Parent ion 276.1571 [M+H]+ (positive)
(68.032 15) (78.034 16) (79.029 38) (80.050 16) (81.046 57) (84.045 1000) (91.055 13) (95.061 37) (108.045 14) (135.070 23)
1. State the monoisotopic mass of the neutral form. 275.1495
2. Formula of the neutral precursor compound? C12H17N7O
3. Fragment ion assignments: 84.045 C4H6NO+; 81.046 C4H5N2+; 79.029 C4H3N2+
4. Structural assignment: CC(C)(C)N1CC(Nc2ccc3nnnn3n2)CC1=O
5. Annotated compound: 1-tert-butyl-4-({[1,2,3,4]tetrazolo[1,5-b]pyridazin-6-yl}amino)pyrrolidin-2-one
6. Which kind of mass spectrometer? Bruker timsTOF Pro 2
7. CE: 60 eV
8. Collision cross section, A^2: 162.5
